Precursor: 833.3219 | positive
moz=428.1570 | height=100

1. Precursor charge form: [2M+Na]+
2. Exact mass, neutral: 405.1664
3. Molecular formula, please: C21H22F3N3O2
4. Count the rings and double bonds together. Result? 11
5. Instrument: Bruker timsTOF Pro 2
6. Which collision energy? 40 eV
7. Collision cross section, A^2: 289.8
